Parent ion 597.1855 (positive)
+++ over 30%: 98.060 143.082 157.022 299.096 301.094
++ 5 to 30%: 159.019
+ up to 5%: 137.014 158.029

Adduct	[2M+H]+
Neutral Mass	298.0884
Formula	C14H16ClFN2O2
Fragments	157.022 C8H7ClF+; 143.082 C6H11N2O2+; 98.060 C5H8NO+
Groups	amide; lactam; benzene ring; aryl fluoride; aryl chloride
Smiles	C1CCC(=O)NC1C(=O)NC(C)c1ccc(F)cc1Cl
Instrument	Bruker timsTOF Pro 2
Collision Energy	20/40/60 eV combined
Ccs	224.4
